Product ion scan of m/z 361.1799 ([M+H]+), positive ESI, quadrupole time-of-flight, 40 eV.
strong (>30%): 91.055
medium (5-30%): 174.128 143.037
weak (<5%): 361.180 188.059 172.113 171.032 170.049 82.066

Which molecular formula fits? C19H25ClN4O. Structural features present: amide, tertiary amine, benzene ring, piperidine, pyrazole, aryl chloride. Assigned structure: Cc1nn(CC(=O)NC2CCN(Cc3ccccc3)CC2)c(C)c1Cl.
